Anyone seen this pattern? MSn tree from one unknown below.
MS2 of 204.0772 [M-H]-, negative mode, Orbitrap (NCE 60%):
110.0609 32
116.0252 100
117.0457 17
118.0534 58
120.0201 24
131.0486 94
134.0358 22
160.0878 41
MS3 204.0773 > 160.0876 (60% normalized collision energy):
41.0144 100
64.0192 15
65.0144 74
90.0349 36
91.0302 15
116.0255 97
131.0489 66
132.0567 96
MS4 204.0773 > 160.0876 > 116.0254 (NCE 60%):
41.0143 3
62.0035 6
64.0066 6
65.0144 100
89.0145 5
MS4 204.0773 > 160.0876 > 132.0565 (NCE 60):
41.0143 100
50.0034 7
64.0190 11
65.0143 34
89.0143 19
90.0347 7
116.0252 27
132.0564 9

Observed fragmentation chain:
C10H10N3O2- -(CO2)-> C9H10N3- -(C3H8)-> C6H2N3-
C10H10N3O2- -(CO2)-> C9H10N3- -(C2H4)-> C7H6N3-
Give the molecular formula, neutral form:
C10H11N3O2
Compound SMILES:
CCn1ncc2c(C(=O)O)cc(C)nc21
